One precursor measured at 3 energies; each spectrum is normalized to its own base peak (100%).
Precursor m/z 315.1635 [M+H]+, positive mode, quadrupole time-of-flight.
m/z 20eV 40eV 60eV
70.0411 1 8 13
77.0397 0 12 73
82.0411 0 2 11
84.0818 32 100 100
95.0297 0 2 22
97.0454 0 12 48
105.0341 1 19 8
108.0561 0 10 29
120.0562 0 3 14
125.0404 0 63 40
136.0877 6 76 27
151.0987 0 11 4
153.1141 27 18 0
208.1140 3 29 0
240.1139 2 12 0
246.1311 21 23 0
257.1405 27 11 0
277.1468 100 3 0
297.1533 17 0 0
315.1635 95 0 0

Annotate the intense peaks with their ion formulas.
297.1533 C14H19F2N4O+, 246.1311 C12H18F2NO2+, 208.1140 C9H16F2NO2+, 108.0561 C5H6N3+, 95.0297 C3H5F2O+, 84.0818 C5H10N+, 70.0411 C2H4N3+
Formula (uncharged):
C14H20F2N4O2
Structure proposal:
C1CCC(O)(C(F)(F)C(=O)N2CCCCC2c2nc[nH]n2)C1
